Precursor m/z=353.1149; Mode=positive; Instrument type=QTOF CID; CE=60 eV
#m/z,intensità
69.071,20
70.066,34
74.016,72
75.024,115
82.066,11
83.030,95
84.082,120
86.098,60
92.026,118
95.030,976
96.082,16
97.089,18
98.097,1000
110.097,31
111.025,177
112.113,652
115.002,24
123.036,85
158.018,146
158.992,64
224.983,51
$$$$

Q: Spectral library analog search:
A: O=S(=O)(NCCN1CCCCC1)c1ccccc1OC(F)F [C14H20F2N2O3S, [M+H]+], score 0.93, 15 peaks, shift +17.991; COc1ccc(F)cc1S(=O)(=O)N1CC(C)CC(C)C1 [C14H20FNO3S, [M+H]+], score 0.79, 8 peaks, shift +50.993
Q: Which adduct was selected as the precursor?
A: [M+H]+
Q: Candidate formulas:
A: C14H19F3N2O3S (+2.2 ppm), C12H16N8O3S (+2.9 ppm), C10H19F3N2O8 (-4.9 ppm); 106 CHNOPSFCl formulas within 10 ppm
Q: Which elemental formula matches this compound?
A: C14H19F3N2O3S
Q: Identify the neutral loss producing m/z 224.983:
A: C7H16N2
Q: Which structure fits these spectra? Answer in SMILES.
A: O=S(=O)(NCCN1CCCCC1)c1ccccc1OC(F)(F)F
